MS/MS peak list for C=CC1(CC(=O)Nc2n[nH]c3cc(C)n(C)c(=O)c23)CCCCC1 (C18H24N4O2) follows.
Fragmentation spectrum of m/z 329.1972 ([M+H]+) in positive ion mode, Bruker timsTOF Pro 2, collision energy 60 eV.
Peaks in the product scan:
{"mz": [91.0552,105.0707,109.0736,125.0715,134.0718,138.0669,164.0698,179.0933],
 "h": [18,11,8,12,12,12,75,100]}
CCS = 181.4
